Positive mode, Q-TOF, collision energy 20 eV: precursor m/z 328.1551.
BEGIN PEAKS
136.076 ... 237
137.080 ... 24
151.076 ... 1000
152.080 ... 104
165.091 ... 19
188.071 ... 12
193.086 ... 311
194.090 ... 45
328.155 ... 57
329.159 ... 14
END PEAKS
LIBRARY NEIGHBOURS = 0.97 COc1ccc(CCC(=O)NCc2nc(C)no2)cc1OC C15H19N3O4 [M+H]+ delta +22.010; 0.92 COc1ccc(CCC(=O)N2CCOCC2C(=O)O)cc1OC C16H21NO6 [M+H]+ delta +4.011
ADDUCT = [M+H]+
FORMULA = C19H21NO4
SMILES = COc1ccc(CCC(=O)N2CCOc3ccccc32)cc1OC
